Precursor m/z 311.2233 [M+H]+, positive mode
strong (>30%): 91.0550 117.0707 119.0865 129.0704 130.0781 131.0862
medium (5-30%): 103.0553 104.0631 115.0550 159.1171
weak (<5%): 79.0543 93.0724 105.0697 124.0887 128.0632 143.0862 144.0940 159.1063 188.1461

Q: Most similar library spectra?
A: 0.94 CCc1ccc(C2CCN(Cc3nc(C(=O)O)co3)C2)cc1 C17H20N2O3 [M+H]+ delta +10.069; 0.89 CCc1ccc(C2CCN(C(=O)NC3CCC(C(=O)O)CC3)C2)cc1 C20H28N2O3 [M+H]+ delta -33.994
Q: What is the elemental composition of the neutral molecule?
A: C19H26N4
Q: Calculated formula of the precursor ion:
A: C19H27N4+
Q: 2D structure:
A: CCc1ccc(C2CCN(Cc3nnc4n3CCCC4)C2)cc1
Q: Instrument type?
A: Bruker timsTOF Pro 2
Q: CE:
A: 60 eV
Q: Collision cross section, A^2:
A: 179.2
